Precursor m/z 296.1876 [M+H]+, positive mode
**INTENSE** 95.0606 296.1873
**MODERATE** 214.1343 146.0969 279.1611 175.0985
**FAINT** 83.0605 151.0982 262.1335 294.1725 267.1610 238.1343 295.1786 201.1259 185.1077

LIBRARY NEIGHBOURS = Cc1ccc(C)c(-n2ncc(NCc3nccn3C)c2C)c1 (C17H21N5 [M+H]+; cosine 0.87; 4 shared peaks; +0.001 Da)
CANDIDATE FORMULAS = C14H30FNS2 (-0.2 ppm), C17H21N5 (+2.1 ppm), C13H26FNO5 (+2.8 ppm), C9H25N7O2S (+4.3 ppm), C13H29NO4S (-4.8 ppm); 14 CHNOPSFCl formulas within 10 ppm
FORMULA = C17H21N5
FRAGMENTS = 279.1611 C17H19N4+; 214.1343 C13H16N3+; 95.0606 C5H7N2+
SMILES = c1(C)ccc(C)c(-n2ncc(NCc3cn(C)cn3)c2C)c1
NAME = 1-(2,5-dimethylphenyl)-5-methyl-N-[(1-methyl-1H-imidazol-4-yl)methyl]-1H-pyrazol-4-amine
INSTRUMENT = Bruker timsTOF Pro 2
COLLISION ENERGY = 20 eV
CCS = 175.1
